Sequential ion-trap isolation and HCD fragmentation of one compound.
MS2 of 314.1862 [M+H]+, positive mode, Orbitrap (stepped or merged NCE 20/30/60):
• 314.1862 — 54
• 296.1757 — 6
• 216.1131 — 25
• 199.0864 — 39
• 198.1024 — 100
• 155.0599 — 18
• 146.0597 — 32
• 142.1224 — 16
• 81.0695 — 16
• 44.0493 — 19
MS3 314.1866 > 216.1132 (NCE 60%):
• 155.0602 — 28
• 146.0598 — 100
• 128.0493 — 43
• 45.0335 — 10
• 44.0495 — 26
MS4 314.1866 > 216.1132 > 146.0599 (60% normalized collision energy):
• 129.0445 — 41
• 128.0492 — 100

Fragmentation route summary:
C18H24N3O2+ -(C6H10O)-> C12H14N3O+
Q: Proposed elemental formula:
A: C18H23N3O2
Q: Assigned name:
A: N-{2-[(4-methylpentanoyl)amino]ethyl}-2-quinolinecarboxamide
Q: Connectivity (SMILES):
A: c1cccc2nc(C(=O)NCCNC(=O)CCC(C)C)ccc12
